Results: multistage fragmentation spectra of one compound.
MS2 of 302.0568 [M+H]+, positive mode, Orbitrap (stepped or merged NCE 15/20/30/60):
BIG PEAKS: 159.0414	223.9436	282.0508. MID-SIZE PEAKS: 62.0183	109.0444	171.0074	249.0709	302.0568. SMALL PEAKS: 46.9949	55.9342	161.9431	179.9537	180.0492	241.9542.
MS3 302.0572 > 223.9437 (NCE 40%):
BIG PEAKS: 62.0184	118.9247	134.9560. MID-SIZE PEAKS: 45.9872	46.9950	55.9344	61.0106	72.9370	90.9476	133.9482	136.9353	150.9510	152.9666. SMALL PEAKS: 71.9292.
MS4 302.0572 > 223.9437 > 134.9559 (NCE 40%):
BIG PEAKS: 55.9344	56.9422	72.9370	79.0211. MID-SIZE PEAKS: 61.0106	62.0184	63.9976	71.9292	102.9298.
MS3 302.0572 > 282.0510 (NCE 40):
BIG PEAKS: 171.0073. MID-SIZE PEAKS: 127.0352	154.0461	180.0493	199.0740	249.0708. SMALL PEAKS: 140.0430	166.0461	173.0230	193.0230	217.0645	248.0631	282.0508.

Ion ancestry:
C12H11F3N3OS+ -(FH)-> C12H10F2N3OS+
Formula: C12H10F3N3OS
Smiles: Cc1n[nH]c(SCc2cccc(C(F)(F)F)c2)nc1=O
